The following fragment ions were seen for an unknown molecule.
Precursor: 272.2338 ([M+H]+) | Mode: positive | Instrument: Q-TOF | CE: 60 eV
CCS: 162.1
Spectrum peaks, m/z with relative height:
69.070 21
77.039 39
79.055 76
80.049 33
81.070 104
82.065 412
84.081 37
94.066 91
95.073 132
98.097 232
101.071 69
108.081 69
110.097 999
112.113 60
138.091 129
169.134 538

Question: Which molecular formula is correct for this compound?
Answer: C14H29N3O2
Question: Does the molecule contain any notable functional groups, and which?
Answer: amide; alcohol; tertiary amine; piperidine
Question: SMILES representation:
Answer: CCC(O)CN(C)CC1CCN(CC(=O)NC)CC1
